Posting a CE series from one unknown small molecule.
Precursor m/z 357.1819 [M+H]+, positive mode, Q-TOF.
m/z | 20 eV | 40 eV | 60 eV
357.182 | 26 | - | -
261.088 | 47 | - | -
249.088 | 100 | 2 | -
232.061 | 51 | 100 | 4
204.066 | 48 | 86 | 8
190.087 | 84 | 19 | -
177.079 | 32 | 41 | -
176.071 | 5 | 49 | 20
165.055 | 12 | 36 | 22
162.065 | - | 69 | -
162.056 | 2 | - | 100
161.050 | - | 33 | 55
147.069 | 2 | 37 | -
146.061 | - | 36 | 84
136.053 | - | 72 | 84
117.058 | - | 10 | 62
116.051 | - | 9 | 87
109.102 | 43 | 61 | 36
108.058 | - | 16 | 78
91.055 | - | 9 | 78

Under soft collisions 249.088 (C12H13N2O4+) leads; under hard collisions 162.056 (C9H8NO2+) leads.
formula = C20H24N2O4
smiles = COc1ccc(OC)c(-c2cc(C(=O)NCC3(C4CC4)CCC3)no2)c1
